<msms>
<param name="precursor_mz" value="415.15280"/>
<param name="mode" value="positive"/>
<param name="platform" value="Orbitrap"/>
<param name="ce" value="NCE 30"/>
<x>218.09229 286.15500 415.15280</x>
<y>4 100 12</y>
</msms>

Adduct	[M+H]+
Neutral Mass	414.1459
Precursor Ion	C21H24ClN4O3+
Formula	C21H23ClN4O3
Smiles	COc1cc2ncnc(N3CCC(COc4ccncc4Cl)CC3)c2cc1OC
